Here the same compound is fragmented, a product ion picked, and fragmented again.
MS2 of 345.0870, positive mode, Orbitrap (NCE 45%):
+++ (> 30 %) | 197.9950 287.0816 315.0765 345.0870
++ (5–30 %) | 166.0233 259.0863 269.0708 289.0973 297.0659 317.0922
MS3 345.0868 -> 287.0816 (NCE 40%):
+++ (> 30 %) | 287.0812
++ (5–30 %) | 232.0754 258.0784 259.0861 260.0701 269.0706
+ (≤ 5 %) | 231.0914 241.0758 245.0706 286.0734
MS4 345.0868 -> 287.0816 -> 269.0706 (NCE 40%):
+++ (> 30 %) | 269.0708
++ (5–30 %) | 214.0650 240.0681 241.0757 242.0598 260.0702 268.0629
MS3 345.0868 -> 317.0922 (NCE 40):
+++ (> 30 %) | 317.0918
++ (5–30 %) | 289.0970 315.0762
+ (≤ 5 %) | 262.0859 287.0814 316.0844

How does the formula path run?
C20H13N2O4+ -(C2H2O2)-> C18H11N2O2+ -(H2O)-> C18H9N2O+
C20H13N2O4+ -(CO)-> C19H13N2O3+
{"adduct": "[M+H]+", "formula": "C20H12N2O4", "smiles": "c1ccc2c(c1)-c1[nH]c(=O)c(C#N)c(-c3ccc4c(c3)OCO4)c1CO2"}
